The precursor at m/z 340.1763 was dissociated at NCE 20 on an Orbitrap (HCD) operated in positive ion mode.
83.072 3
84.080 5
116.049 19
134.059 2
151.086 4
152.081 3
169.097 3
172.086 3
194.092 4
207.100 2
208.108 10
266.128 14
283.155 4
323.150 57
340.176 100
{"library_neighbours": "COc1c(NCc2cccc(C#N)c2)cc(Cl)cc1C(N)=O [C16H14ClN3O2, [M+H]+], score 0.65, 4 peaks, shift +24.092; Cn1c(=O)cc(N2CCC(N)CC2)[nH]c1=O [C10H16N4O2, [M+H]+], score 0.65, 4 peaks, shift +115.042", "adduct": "[M+H]+", "candidate_formulas": "C10H25N7O4S (+0.4 ppm), C18H21N5O2 (-1.5 ppm), C13H21F4N5O (+2.4 ppm), C12H26ClN5O4 (+5.0 ppm); 18 CHNOPSFCl formulas within 5 ppm", "formula": "C18H21N5O2", "fragments": "323.150 C18H19N4O2+; 266.128 C16H16N3O+; 116.049 C8H6N+", "diagnostic_ions": "84.080 = tetrahydropyridinium (piperidine type)", "class": "Benzonitriles", "groups": "primary amine, nitrile, benzene ring, piperidine, pyrimidine", "smiles": "Cn1c(=O)cc(N2CCCC(N)C2)n(Cc2ccccc2C#N)c1=O", "name": "Alogliptin"}
